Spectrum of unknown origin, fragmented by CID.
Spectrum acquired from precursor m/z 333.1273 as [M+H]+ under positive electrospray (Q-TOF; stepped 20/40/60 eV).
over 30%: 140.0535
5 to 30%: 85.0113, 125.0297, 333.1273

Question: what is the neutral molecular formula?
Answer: C17H20N2O3S
Question: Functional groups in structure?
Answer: carboxylic acid, amide, benzene ring, thiazole
Question: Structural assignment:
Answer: CCc1nc(C(C)NC(=O)CCc2ccc(C(=O)O)cc2)cs1
Question: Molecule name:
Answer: 4-(2-{[1-(2-ethyl-1,3-thiazol-4-yl)ethyl]carbamoyl}ethyl)benzoic acid
